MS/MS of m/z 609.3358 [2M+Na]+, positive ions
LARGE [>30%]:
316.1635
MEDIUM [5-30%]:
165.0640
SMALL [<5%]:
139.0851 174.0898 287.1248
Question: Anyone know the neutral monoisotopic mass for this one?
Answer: 293.1739
Question: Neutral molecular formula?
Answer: C15H23N3O3
Question: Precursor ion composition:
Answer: C30H46N6NaO6+
Question: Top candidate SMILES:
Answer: CCOc1ccccc1CNC(=O)NCC(C)(C)C(N)=O
Question: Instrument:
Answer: Bruker timsTOF Pro 2
Question: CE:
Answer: 60 eV
Question: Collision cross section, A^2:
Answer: 244.9
